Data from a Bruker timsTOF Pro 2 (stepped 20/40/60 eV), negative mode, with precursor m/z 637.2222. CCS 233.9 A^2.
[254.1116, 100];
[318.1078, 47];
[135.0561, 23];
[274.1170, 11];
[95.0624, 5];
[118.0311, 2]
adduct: [2M-H]-
neutral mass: 319.1144
formula: C13H16F3N3O3
groups: carboxylic acid; amide; pyrrolidine; pyrazole; trifluoromethyl
smiles: Cc1cc(C)n(CC(=O)N2CCC(C(=O)O)(C(F)(F)F)C2)n1
